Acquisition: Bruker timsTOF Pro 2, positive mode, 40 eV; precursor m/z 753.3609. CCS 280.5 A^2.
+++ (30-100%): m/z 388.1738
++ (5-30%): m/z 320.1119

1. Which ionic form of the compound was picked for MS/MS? [2M+Na]+
2. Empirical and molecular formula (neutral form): C20H23N5O2
3. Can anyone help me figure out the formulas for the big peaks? 388.1738 C20H23N5NaO2+; 320.1119 C15H15N5NaO2+
4. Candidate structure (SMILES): Cc1cc(C)n2ncc(C(=O)NCc3cccnc3OC3CCCC3)c2n1
